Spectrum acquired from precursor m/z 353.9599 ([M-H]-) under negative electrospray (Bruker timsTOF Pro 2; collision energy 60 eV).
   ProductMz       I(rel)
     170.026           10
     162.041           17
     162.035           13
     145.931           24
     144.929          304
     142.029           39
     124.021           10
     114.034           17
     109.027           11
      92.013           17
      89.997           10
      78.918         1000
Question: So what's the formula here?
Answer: C11H9BrF3NO4
Question: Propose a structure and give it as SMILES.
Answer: O=C(c1occc1Br)N1CC(C(=O)O)C(C(F)(F)F)C1
